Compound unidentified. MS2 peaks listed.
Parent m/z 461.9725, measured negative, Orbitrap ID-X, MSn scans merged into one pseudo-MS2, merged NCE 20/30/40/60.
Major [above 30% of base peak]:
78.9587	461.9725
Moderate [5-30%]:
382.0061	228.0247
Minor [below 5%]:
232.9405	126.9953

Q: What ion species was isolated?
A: [M-H]-
Q: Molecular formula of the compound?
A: C15H9ClF6NO5P
Q: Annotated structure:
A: O=C(Nc1cc(C(F)(F)F)cc(C(F)(F)F)c1)c1cc(Cl)ccc1OP(=O)(O)O
